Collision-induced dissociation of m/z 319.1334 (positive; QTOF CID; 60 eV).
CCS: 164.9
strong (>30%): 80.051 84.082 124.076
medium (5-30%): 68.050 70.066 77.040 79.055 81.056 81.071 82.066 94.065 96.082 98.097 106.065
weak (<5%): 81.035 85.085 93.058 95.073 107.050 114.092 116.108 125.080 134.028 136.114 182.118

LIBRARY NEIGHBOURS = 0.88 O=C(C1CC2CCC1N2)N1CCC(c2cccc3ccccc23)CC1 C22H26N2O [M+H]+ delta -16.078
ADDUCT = [M+H]+
FORMULA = C13H22N2O5S
DIAGNOSTIC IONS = 70.066 = pyrrolinium (proline/pyrrolidine immonium)
SMILES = CC1(C)CN(S(=O)(=O)N2C3CCC2C(C(=O)O)C3)CCO1
